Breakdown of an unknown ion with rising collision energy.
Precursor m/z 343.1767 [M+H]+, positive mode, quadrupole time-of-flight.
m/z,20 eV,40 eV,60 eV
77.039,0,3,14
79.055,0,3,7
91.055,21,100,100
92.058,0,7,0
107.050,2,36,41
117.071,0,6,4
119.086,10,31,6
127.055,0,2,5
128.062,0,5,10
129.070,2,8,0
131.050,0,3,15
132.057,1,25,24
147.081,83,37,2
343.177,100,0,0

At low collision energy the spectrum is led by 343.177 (C18H23N4O3+); at high energy, 91.055 (C7H7+) takes over.
{"fragments": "147.081 C10H11O+, 132.057 C7H6N3+, 131.050 C9H7O+, 119.086 C9H11+, 107.050 C7H7O+, 91.055 C7H7+, 77.039 C6H5+", "formula": "C18H22N4O3", "smiles": "Nc1nnc(C23COCC2CN(Cc2ccccc2OC2CC2)C3)o1"}
